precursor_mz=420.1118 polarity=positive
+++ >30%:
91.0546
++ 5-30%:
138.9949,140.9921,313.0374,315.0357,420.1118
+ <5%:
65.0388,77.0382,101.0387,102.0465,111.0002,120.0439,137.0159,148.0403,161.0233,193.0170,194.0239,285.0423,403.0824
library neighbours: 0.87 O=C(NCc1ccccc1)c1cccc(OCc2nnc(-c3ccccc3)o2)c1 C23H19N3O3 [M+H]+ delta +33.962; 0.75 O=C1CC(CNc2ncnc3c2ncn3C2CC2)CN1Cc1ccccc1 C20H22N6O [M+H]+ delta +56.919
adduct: [M+H]+
formula: C23H18ClN3O3
smiles: O=C(NCc1ccccc1)c1cccc(OCc2nnc(-c3ccc(Cl)cc3)o2)c1
instrument: Bruker timsTOF Pro 2
collision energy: 20/40/60 eV combined
ccs: 206.0
